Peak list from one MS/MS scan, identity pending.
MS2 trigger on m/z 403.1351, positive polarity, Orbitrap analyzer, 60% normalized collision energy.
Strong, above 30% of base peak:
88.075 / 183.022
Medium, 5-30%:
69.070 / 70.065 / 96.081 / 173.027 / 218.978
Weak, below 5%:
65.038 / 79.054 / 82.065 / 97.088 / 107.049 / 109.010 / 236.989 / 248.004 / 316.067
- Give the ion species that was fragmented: [M+H]+
- State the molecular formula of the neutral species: C17H26N2O5S2
- SMILES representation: CC1(N2CCOCC2)CCN(S(=O)(=O)c2cccc(S(C)(=O)=O)c2)CC1
